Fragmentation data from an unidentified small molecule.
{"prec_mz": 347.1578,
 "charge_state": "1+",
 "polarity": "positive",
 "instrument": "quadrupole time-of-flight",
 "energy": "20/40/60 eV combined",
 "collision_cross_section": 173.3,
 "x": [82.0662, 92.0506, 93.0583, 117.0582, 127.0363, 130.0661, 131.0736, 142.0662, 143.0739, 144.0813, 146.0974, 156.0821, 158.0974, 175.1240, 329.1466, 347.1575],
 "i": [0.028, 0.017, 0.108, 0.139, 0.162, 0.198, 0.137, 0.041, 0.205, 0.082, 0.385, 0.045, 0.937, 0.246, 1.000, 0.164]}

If [M+H]+ is correct, the neutral compound is 347.1578 - 1.0073 = 346.1505 Da.
formula_candidates=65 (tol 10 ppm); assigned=C19H20F2N2O2; error=+3.6 ppm; rdbe=10
Candidate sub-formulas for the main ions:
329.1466 C19H19F2N2O+, loss of water (H2O)
144.0813 C10H10N+, loss of C9H11F2NO2
127.0363 C7H5F2+, loss of C12H16N2O2
Confirmed: O=C(Cc1ccc(F)c(F)c1)N1CCC(O)(Cc2ccccn2)CC1 (C19H20F2N2O2).
